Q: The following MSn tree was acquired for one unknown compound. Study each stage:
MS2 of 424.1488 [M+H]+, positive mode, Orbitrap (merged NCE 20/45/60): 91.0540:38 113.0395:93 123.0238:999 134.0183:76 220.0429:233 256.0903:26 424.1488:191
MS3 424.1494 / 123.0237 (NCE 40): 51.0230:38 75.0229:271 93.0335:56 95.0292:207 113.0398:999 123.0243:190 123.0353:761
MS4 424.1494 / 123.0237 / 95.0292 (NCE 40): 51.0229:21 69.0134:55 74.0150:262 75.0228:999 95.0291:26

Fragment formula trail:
C23H23FN3O2S+, minus C16H19N3OS gives C7H4FO+, minus CO gives C6H4F+
Identify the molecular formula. C23H22FN3O2S
Candidate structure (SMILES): O=C(c1ccc(F)cc1)N1CCCN(C(=O)c2csc(Cc3ccccc3)n2)CC1
